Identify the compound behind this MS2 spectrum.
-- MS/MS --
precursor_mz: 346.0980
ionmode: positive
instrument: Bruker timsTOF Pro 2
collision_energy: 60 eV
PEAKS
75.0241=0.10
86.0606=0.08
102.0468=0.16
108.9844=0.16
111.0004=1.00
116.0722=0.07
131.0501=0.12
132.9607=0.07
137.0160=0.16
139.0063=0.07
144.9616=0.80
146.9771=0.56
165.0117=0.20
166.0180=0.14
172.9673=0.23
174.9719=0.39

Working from [M+H]+: M = 346.0980 - 1.0073 = 345.0907 Da.
Note: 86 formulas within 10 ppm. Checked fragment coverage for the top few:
C8H21ClN7O2PS +1.1 ppm, 79%
C16H21Cl2NO3 +2.5 ppm, 91%
C15H21ClNO4P +3.0 ppm, 91%
C9H17F2N5O5S -3.3 ppm, 81%
Equal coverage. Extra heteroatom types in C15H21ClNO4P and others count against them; C16H21Cl2NO3 stands (+2.5 ppm, RDBE 6).
Explained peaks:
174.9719 C7H5Cl2O+, loss of C9H17NO2
165.0117 C9H6ClO+, loss of C7H16ClNO2
146.9771 C6H5Cl2+, loss of C10H17NO3
144.9616 C6H3Cl2+, loss of C10H19NO3
111.0004 C6H4Cl+, loss of C10H18ClNO3
The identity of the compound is OC(CNC1COC2(CCC2)C1)COc1cccc(Cl)c1Cl, formula C16H21Cl2NO3.
